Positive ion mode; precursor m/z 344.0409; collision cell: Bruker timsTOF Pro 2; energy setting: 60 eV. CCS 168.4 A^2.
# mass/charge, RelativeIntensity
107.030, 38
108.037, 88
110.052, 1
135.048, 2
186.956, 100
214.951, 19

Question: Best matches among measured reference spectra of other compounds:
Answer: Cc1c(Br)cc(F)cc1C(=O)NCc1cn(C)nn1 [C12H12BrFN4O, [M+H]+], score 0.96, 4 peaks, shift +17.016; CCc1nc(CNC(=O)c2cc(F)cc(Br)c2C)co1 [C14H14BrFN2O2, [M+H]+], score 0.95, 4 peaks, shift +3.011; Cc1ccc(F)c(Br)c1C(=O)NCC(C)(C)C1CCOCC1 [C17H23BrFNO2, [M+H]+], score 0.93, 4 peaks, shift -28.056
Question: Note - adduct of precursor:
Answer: [M+H]+
Question: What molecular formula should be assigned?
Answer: C13H15BrFN3O2
Question: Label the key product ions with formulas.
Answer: 214.951 C8H5BrFO+; 186.956 C7H5BrF+; 108.037 C7H5F+; 107.030 C7H4F+
Question: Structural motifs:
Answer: amide; urea; benzene ring; aryl fluoride; aryl bromide
Question: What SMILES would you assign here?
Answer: c1(C)c(Br)cc(F)cc1C(=O)N1CC(NC(=O)NC)C1
